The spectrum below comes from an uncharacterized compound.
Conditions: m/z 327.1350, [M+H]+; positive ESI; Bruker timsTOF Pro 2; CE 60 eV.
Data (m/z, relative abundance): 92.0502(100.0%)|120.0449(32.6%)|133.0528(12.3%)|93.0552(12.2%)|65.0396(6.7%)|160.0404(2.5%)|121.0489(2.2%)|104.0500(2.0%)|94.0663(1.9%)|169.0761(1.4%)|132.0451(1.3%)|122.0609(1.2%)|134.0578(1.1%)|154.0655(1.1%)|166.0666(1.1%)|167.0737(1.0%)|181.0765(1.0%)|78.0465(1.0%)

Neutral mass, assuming [M+H]+: 327.1350 - 1.0073 = 326.1277 Da.
Within 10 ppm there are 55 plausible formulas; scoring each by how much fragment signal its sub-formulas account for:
C11H18N8O2S +1.2 ppm, 100%
C18H18N2O4 +3.3 ppm, 100%
C12H19N6O3P +6.4 ppm, 99%
C13H16F2N6O2 -7.8 ppm, 99%
Candidate C18H18N2O4 preferred (+3.3 ppm, RDBE 11); candidates such as C11H18N8O2S achieve the same coverage only with more heteroatom kinds.
Key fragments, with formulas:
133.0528 C8H7NO+, loss of C10H12NO3
120.0449 C7H6NO+, loss of C11H13NO3
92.0502 C6H6N+, loss of C12H13NO4
65.0396 C5H5+, loss of C13H14N2O4
Rough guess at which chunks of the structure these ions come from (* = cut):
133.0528 *c1ccc2c(c1)N(*)CCO2
120.0449 *C(=O)c1cncc(C)c1
92.0502 *c1cncc(C)c1
This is ethyl 4-(5-methylpyridine-3-carbonyl)-3,4-dihydro-2H-1,4-benzoxazine-6-carboxylate (C18H18N2O4): CCOC(=O)c1ccc2c(c1)N(C(=O)c1cncc(C)c1)CCO2
